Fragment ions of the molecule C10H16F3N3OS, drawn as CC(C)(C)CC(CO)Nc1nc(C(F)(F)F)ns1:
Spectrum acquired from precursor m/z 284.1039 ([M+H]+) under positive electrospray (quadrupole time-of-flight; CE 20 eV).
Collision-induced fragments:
strong (>30%): 284.104 [C10H17F3N3OS+] 170.000 [C3H3F3N3S+]
medium (5-30%): 97.102 [C7H13+] 266.094 [C10H15F3N3S+] 210.031 [C6H7F3N3S+]
weak (<5%): 149.994 [C3H2F2N3S+] 182.000 [C4H3F3N3S+]
